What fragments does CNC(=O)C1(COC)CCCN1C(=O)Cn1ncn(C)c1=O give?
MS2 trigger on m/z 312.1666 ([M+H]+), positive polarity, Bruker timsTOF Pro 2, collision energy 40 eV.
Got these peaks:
82.0653 (7, C5H8N+), 100.0754 (5, C5H10NO+), 112.0509 (100, C4H6N3O+), 114.0917 (49, C6H12NO+), 126.0918 (8, C7H12NO+), 140.0457 (3, C5H6N3O2+), 169.0971 (2, C8H13N2O2+)
Ion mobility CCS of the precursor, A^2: 165.7
